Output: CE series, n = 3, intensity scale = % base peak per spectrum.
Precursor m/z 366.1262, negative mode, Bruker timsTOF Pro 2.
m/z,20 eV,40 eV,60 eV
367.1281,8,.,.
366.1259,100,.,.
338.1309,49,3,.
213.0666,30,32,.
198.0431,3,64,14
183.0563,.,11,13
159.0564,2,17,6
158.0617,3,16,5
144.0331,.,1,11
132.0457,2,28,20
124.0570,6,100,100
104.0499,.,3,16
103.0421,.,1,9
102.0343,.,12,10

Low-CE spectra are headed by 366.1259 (C20H17FN3O3-); high-CE spectra are headed by 124.0570 (C7H7FN-).
1. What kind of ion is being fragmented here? [M-H]-
2. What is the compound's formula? C20H18FN3O3
3. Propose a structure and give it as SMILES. Cc1ccc(F)c(NC(=O)C23CCC(=O)N2c2ccccc2C(=O)N3C)c1
